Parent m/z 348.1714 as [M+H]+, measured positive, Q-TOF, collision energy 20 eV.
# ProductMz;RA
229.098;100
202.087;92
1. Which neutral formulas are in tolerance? C21H21N3O2 (+2.2 ppm), C15H23F2N3O4 (-4.4 ppm), C14H18FN9O (+6.6 ppm); 52 CHNOPSFCl formulas within 10 ppm
2. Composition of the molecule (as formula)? C21H21N3O2
3. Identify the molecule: N-(2-cyanoethyl)-4-(2,3-dihydro-1H-indol-1-yl)-4-oxo-N-phenylbutanamide
4. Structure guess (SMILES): N(CCC#N)(C(=O)CCC(=O)N1CCc2ccccc21)c1ccccc1
